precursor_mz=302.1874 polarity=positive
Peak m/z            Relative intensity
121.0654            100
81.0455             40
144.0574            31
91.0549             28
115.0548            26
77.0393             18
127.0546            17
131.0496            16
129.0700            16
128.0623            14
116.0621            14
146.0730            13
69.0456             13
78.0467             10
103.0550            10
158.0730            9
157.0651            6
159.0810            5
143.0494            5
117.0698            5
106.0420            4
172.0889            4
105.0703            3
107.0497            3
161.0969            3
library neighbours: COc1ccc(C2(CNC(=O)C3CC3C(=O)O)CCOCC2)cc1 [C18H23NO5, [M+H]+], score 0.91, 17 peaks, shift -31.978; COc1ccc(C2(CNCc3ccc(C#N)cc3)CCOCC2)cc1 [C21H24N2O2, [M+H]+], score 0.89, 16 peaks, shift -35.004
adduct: [M+H]+
formula: C17H23N3O2
fragments: 121.0654 C8H9O+; 115.0548 C9H7+; 91.0549 C7H7+; 81.0455 C4H5N2+; 77.0393 C6H5+
smiles: COc1ccc(C2(CNCc3ncc[nH]3)CCOCC2)cc1
instrument: Bruker timsTOF Pro 2
collision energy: 60 eV
ccs: 172.5
